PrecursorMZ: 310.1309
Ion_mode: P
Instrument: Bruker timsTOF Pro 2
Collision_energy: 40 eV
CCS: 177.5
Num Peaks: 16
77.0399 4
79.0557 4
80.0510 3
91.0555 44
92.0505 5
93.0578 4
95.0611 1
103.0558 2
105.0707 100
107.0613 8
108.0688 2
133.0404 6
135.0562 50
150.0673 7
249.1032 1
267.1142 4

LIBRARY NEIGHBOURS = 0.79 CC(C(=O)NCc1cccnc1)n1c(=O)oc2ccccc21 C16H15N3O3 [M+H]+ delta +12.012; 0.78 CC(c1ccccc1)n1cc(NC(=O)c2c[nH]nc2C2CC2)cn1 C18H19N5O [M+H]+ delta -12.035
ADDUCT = [M+H]+
FORMULA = C16H15N5O2
PRECURSOR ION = C16H16N5O2+
FRAGMENTS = 105.0707 C8H9+; 93.0578 C6H7N+; 92.0505 C6H6N+; 91.0555 C7H7+; 79.0557 C6H7+; 77.0399 C6H5+
GROUPS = amide, benzene ring
NAME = N-[4-(5-oxo-4,5-dihydro-1H-1,2,3,4-tetrazol-1-yl)phenyl]-3-phenylpropanamide
SMILES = O=C(CCc1ccccc1)Nc1ccc(-n2nn[nH]c2=O)cc1
